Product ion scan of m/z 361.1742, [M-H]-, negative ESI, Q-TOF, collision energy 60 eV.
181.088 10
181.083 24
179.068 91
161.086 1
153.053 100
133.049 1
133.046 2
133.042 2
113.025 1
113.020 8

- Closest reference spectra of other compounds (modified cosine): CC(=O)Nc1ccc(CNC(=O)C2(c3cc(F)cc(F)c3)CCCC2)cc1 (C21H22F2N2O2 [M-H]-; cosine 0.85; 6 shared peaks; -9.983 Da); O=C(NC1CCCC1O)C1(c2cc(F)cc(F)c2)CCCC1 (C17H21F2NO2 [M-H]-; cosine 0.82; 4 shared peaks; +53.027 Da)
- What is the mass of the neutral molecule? 362.1806
- What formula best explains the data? C20H24F2N2O2
- Structure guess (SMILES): O=C1CCC(NC(=O)C2(c3cc(F)cc(F)c3)CCCC2)C2(CCC2)N1
- Which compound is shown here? 1-(3,5-difluorophenyl)-N-{6-oxo-5-azaspiro[3.5]nonan-9-yl}cyclopentane-1-carboxamide
